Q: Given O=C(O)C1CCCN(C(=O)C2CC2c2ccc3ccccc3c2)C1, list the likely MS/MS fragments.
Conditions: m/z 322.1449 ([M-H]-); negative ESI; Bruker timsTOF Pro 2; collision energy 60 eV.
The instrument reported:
mass=127.055;height=12[C10H7-] mass=128.072;height=15[C6H10NO2-] mass=141.071;height=20[C11H9-] mass=151.056;height=7[C12H7-] mass=152.049;height=10 mass=165.071;height=100[C13H9-] mass=167.088;height=5[C13H11-] mass=192.078;height=10 mass=193.065;height=15[C14H9O-]
CCS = 191.9
